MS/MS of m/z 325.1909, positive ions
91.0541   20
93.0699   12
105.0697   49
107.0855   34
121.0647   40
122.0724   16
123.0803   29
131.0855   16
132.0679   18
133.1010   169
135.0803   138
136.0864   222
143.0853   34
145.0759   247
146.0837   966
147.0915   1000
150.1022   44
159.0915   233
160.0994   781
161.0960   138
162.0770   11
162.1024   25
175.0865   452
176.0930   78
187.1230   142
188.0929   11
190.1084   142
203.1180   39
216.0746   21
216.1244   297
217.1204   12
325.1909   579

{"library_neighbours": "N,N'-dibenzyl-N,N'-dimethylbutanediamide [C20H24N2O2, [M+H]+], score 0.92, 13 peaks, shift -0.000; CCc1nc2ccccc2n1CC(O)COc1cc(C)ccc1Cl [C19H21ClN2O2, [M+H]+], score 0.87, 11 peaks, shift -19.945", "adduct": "[M+H]+", "candidate_formulas": "C20H24N2O2 (-0.5 ppm), C15H25ClN6 (+2.2 ppm), C15H27F3N2S (-3.3 ppm); 13 CHNOPSFCl formulas within 5 ppm", "formula": "C20H24N2O2", "fragments": "175.0865 C10H11N2O+; 160.0994 C10H12N2+; 147.0915 C9H11N2+; 146.0837 C9H10N2+; 145.0759 C9H9N2+", "smiles": "CCc1nc2ccccc2n1CC(O)COc1ccc(C)c(C)c1", "instrument": "Orbitrap ID-X", "collision_energy": "NCE 45"}
